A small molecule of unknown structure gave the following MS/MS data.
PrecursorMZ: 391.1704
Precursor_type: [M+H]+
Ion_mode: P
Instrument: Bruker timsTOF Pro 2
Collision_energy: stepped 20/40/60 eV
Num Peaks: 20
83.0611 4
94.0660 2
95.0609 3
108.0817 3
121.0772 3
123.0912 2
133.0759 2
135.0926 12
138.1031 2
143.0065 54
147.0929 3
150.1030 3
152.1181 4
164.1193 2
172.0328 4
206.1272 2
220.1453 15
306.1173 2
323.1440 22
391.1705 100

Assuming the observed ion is [M+H]+, M is 391.1704 - 1.0073 = 390.1631 Da.
formula_candidates=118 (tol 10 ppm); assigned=C20H24ClFN4O; error=+2.2 ppm; rdbe=10
Main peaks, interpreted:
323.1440 C16H21ClFN4+, loss of C4H4O
220.1453 C12H18N3O+, loss of C8H7ClFN
172.0328 C8H8ClFN+, loss of C12H17N3O
152.1181 C8H14N3+, loss of C12H11ClFNO
150.1030 C8H12N3+, loss of C12H13ClFNO
143.0065 C7H5ClF+, loss of C13H20N4O
95.0609 C5H7N2+, loss of C15H18ClFN2O
83.0611 C4H7N2+, loss of C16H18ClFN2O
Structure: c1ccc(CN2CC(CNC(=O)C3CC3)C(c3cncn3C)C2)c(F)c1Cl (C20H24ClFN4O).
